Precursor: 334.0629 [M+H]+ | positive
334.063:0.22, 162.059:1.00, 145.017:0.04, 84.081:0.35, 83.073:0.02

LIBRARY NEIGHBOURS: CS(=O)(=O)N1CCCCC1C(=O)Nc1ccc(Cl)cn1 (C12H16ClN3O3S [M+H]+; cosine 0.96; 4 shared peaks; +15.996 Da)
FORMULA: C12H16ClN3O4S
DIAGNOSTIC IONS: 84.081 = tetrahydropyridinium (piperidine type)
RDBE: 6
SMILES: C1(C(=O)Nc2ncc(Cl)cc2O)CCCCN1S(C)(=O)=O
NAME: N-(5-chloro-3-hydroxypyridin-2-yl)-1-methanesulfonylpiperidine-2-carboxamide
INSTRUMENT: Bruker timsTOF Pro 2
COLLISION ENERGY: stepped 20/40/60 eV
CCS: 170.3
